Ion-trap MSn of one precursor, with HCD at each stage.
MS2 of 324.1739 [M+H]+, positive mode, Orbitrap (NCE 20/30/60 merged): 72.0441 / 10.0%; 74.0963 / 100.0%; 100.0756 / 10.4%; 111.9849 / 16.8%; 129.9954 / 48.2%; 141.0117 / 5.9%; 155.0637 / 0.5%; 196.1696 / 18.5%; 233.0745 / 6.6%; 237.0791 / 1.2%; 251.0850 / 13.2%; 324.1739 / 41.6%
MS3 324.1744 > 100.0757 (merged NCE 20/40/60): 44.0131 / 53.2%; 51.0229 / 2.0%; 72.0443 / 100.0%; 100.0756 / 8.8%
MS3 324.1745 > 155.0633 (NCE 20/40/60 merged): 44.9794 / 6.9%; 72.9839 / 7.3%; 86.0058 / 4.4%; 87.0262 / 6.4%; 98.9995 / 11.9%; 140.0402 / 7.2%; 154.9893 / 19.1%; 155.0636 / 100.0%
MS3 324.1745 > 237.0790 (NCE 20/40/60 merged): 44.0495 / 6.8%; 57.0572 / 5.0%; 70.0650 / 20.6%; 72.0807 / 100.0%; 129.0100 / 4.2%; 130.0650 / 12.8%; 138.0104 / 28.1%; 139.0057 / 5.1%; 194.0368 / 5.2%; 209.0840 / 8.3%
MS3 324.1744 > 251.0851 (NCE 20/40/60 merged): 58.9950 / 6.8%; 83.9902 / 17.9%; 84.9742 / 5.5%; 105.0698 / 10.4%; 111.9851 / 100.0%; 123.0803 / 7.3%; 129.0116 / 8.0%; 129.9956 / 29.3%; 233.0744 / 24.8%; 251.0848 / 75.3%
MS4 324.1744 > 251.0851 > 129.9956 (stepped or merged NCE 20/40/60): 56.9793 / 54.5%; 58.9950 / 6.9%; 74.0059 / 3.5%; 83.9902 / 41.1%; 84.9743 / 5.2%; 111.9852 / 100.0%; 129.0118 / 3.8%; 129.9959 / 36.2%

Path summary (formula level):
C16H26N3O2S+ -(C11H16N2OS)-> C5H10NO+
C16H26N3O2S+ -(C9H15NO2)-> C7H11N2S+
C16H26N3O2S+ -(C4H11N)-> C12H15N2O2S+
{"formula": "C16H25N3O2S", "smiles": "C1CC(CCC(=O)N(CC)CC)CCN1C(=O)c1ccsn1"}
